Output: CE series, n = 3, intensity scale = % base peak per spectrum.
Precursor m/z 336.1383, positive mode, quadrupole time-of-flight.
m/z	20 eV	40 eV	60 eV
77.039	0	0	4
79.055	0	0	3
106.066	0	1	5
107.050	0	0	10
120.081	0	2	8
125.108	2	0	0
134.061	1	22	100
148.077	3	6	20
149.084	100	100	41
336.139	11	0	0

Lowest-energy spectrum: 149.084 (C9H11NO+) on top. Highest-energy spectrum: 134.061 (C8H8NO+) on top.
adduct	[M+H]+
fragments	149.084 C9H11NO+; 148.077 C9H10NO+; 134.061 C8H8NO+
formula	C16H21N3O3S
smiles	Cc1ccc2c(c1)OCCN2S(=O)(=O)c1cn(CC(C)C)cn1
